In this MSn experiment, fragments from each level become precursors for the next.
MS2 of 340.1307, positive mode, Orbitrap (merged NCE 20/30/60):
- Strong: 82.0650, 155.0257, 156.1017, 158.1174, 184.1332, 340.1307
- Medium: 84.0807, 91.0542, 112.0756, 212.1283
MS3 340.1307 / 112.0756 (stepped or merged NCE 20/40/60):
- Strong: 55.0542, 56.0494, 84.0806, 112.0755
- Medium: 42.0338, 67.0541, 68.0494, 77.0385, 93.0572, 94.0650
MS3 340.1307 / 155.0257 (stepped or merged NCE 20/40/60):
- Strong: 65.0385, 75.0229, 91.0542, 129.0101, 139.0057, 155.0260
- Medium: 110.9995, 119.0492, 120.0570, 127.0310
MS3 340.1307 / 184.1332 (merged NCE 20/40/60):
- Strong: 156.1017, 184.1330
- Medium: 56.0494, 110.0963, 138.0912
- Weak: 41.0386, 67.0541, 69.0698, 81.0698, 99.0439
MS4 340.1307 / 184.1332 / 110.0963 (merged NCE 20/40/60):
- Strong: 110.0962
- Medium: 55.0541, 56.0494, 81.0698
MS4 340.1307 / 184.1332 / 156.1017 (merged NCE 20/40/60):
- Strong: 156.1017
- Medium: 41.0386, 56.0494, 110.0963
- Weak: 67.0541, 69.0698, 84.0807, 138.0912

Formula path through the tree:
C17H23ClNO4+, minus C11H13ClO3 gives C6H10NO+
C17H23ClNO4+, minus C9H15NO3 gives C8H8ClO+
C17H23ClNO4+, minus C7H5ClO2 gives C10H18NO2+, minus C3H6O2 gives C7H12N+
C17H23ClNO4+, minus C7H5ClO2 gives C10H18NO2+, minus C2H4 gives C8H14NO2+
Q: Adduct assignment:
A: [M+H]+
Q: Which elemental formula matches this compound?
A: C17H22ClNO4
Q: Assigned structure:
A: CCOC(=O)C1CCN(C(=O)C(C)Oc2cccc(Cl)c2)CC1
